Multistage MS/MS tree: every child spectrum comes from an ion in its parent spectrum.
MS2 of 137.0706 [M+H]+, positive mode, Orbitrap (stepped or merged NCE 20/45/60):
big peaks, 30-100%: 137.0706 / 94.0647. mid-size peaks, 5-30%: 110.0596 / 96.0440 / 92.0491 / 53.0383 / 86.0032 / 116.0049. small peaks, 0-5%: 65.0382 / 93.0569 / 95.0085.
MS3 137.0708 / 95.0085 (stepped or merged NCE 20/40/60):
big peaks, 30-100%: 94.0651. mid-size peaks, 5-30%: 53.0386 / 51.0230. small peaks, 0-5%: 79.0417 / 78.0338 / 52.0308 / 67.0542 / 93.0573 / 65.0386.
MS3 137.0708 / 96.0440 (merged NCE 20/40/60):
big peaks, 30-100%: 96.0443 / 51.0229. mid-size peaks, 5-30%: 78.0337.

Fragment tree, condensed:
C7H9N2O+, minus C2H3N gives C5H6NO+
1. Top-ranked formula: C7H8N2O
2. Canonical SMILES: Cc1ccc(C(N)=O)cn1
3. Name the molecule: 6-Methylnicotinamide
